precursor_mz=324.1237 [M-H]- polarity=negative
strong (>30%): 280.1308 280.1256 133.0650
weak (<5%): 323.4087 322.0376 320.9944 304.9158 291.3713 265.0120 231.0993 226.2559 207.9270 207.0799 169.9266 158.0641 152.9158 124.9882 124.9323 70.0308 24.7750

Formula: C19H19NO4
Smiles: CC1Cc2cc(C(=O)Nc3cccc(C(C)C(=O)O)c3)ccc2O1
Name: 2-[3-(2-methyl-2,3-dihydro-1-benzofuran-5-amido)phenyl]propanoic acid
Instrument: Bruker timsTOF Pro 2
Collision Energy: stepped 20/40/60 eV
Ccs: 205.3
